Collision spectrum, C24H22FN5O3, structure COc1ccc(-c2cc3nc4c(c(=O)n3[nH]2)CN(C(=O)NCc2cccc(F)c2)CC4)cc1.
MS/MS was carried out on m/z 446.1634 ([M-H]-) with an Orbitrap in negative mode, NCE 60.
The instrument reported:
ProductMz intensity Annotation
-----------------------------
280.096   100
251.070   35
295.119   34        C16H15N4O2-
266.093   20        C15H12N3O2-
252.090   3
223.063   3
253.085   3
279.088   2         C15H11N4O2-
